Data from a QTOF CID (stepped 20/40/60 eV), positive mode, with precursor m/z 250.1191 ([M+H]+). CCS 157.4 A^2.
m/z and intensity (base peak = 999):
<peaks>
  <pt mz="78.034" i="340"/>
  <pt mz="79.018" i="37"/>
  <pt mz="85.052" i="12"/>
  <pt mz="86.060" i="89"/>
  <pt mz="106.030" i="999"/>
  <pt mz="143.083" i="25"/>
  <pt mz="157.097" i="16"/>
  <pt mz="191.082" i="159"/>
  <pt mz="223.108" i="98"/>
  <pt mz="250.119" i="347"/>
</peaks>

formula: C12H15N3O3
smiles: c1cc(CN2CCOC(C(=O)NC)C2)oc1C#N
